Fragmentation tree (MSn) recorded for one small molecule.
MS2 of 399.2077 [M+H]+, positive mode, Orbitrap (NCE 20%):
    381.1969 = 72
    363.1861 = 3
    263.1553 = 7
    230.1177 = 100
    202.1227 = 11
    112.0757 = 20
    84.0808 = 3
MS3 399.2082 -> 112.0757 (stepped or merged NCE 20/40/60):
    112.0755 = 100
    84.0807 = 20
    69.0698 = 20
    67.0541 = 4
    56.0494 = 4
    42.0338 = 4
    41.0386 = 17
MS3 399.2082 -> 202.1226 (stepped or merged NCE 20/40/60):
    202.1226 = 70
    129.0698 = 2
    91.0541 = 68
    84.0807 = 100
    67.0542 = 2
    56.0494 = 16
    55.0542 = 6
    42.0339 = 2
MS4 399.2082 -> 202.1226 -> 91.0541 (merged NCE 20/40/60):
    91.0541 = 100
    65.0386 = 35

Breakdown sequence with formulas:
C23H28FN2O3+ -(C17H18FNO2)-> C6H10NO+
C23H28FN2O3+ -(C10H12FNO2)-> C13H16NO+ -(C6H9NO)-> C7H7+
- Molecular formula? C23H27FN2O3
- Deduced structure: CC(O)(CNC(=O)C1CCCN(C(=O)Cc2ccccc2)C1)c1ccc(F)cc1
